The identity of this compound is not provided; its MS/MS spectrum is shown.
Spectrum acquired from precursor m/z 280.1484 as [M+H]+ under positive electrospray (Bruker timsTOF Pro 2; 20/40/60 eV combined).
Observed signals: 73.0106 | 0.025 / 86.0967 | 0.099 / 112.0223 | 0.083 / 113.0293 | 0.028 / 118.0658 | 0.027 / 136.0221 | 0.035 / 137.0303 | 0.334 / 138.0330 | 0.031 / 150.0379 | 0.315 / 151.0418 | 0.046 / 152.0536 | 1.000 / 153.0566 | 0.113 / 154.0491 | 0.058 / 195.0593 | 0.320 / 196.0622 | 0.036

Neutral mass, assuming [M+H]+: 280.1484 - 1.0073 = 279.1411 Da.
17 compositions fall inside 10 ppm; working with C14H21N3OS (+2.1 ppm; RDBE 6).
My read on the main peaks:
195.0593 C9H11N2OS+, loss of C5H11N
152.0536 C8H10NS+, loss of C6H12N2O
150.0379 C8H8NS+, loss of C6H14N2O
137.0303 C7H7NS+, loss of C7H15N2O
136.0221 C7H6NS+, loss of C7H16N2O
112.0223 C5H6NS+, loss of C9H16N2O
86.0967 C5H12N+, loss of C9H10N2OS
Substructures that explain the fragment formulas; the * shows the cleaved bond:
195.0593 *C(=O)NC(c1ncc(C)s1)C1CC1
152.0536 *C(c1ncc(C)s1)C1CC1
150.0379 *C(c1ncc(C)s1)C1CC1
137.0303 *c1cnc(C(*)C2CC2)s1
The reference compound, Cc1cnc(C(NC(=O)N(C)C2CCC2)C2CC2)s1, has the formula C14H21N3OS.
Stereo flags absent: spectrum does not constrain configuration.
